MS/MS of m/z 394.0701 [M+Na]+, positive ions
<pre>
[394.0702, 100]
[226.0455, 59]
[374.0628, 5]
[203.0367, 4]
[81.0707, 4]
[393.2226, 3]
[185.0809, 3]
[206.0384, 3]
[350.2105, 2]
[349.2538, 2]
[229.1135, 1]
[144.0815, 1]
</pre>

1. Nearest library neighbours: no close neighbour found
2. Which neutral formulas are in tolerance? C11H16ClF2N5O5 (+0.2 ppm), C17H16F3NO3S (+1.6 ppm), C17H19F2NO2S2 (-4.4 ppm), C13H19ClFNO8 (+6.9 ppm); 133 CHNOPSFCl formulas within 10 ppm
3. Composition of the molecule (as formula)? C17H16F3NO3S
4. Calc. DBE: 9
5. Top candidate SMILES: O=S1(=O)C(c2ccccc2)CCN1Cc1cc(F)ccc1OC(F)F
6. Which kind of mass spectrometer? Bruker timsTOF Pro 2
7. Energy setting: 20/40/60 eV combined
8. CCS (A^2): 179.3
